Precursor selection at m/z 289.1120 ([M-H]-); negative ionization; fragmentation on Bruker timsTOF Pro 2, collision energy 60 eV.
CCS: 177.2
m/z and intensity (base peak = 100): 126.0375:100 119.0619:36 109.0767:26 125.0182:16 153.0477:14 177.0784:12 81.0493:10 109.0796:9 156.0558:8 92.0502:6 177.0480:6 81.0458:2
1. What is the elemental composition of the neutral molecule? C14H18N4OS
2. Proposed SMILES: CCCc1cc(C(=O)Nc2nc3c(s2)CCCC3)[nH]n1
